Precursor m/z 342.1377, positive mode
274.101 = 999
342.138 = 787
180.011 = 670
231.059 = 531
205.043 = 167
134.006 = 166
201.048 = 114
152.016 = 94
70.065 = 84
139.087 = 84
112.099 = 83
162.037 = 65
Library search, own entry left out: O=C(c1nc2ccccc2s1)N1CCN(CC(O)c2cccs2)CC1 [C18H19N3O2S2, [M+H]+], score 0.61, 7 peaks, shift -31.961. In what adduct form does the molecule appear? [M+H]+. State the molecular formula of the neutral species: C17H19N5OS. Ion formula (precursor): C17H20N5OS+. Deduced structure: O=C(c1nc2ccccc2s1)N1CCN(CCn2cccn2)CC1. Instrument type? Orbitrap ID-X, MSn scans merged into one pseudo-MS2. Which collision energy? NCE 20/30/40/60 merged.
